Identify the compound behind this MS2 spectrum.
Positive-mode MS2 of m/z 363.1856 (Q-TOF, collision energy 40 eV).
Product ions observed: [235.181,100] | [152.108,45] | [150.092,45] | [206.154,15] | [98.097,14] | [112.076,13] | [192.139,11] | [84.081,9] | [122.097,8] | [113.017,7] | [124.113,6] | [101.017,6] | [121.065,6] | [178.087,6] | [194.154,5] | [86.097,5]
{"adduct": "[M+H]+", "neutral_mass": "362.1776", "precursor_ion": "C18H27N4O2S+", "fragments": "235.181 C14H23N2O+; 206.154 C13H20NO+; 152.108 C9H14NO+; 150.092 C9H12NO+; 98.097 C6H12N+", "diagnostic_ions": "84.081 = tetrahydropyridinium (piperidine type)", "formula": "C18H26N4O2S", "rdbe": "8", "groups": "amide; tertiary amine; piperidine; thiazole", "smiles": "O=C(CN1CCC2(CC1)CC2C(=O)N1CCCCC1)Nc1nccs1"}
